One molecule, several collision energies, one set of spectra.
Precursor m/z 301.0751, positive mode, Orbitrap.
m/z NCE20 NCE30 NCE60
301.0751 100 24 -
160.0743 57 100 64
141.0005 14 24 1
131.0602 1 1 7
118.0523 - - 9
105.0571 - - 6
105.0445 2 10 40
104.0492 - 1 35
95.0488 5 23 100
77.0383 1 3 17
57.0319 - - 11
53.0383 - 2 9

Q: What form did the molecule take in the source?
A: [M+H]+
Q: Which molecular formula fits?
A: C14H12N4O2S
Q: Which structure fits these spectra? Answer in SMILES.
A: S(=O)(=O)(c1ccccc1)n1nc(-c2ccccc2)nc1N
Q: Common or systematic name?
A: 3-phenyl-1-(phenylsulfonyl)-1H-1,2,4-triazol-5-amine
